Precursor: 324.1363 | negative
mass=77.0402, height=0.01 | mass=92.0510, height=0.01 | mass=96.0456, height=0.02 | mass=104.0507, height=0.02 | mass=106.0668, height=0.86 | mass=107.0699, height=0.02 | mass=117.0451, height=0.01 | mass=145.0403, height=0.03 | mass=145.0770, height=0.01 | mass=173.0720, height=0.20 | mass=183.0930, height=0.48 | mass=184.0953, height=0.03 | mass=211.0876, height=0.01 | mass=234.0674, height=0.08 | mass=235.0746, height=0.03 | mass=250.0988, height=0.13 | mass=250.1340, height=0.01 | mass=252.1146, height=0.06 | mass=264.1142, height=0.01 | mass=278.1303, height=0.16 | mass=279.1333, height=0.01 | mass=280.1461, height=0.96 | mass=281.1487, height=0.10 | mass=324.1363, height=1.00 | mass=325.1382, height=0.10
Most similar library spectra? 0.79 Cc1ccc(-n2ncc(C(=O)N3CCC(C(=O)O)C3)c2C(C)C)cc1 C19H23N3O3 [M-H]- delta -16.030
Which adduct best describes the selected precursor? [M-H]-
Which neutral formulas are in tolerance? C17H24ClNO3 (-2.8 ppm), C18H19N3O3 (+2.9 ppm), C12H21F2N3O5 (-4.2 ppm), C13H25FNO5P (-5.7 ppm); 37 CHNOPSFCl formulas within 10 ppm
Suggest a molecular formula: C18H19N3O3
Fragmentation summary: 280.1461 C17H18N3O-; 278.1303 C17H16N3O-; 183.0930 C12H11N2-; 173.0720 C10H9N2O-; 106.0668 C7H8N-
Best-matching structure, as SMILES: C1(C(=O)O)CCCN1C(=O)c1ccc(N(C)c2ccccc2)nc1
MS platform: Bruker timsTOF Pro 2
Collision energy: stepped 20/40/60 eV
Collision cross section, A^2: 186.4
